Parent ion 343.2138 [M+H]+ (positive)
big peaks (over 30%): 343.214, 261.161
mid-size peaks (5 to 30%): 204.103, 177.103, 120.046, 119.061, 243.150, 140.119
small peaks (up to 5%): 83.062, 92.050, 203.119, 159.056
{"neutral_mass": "342.2056", "formula": "C19H26N4O2", "precursor_ion": "C19H27N4O2+", "rdbe": "9", "name": "2-(2,2-dimethylpropanamido)-N-[3-(2-methyl-1H-imidazol-1-yl)propyl]benzamide", "smiles": "Cc1nccn1CCCNC(=O)c1ccccc1NC(=O)C(C)(C)C", "instrument": "Bruker timsTOF Pro 2", "collision_energy": "20/40/60 eV combined", "ccs": "174.4"}
